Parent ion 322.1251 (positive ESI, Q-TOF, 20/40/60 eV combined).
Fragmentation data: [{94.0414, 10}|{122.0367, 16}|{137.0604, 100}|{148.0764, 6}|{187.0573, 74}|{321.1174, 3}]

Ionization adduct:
[M+H]+
Suggest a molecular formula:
C17H17F2NO3
Structure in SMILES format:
COc1cc(CN2CCOc3ccccc32)ccc1OC(F)F
